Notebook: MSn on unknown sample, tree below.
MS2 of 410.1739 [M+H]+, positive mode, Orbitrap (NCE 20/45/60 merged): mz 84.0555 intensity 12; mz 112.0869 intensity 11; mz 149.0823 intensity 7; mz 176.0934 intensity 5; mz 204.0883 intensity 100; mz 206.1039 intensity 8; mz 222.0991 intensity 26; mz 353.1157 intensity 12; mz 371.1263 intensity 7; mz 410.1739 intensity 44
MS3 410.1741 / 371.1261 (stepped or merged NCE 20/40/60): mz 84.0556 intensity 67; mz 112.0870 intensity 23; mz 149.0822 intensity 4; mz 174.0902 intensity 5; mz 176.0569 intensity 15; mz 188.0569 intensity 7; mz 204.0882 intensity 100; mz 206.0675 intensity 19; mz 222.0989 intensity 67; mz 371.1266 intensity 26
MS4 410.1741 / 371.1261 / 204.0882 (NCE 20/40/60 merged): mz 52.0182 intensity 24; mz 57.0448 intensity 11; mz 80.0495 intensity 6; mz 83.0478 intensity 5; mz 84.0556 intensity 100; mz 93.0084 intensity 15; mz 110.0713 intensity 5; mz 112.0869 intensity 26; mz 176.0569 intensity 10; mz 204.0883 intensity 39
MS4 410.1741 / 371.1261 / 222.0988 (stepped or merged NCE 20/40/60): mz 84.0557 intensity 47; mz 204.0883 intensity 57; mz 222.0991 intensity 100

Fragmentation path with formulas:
C20H21FN7O2+, minus FH6N gives C20H15N6O2+
formula	C20H20FN7O2
name	elzovantinib
smiles	c12c(ccc(F)c1C#N)OC(C)CNC(=O)c1c(N)nn3ccc(nc13)N(CC)C2
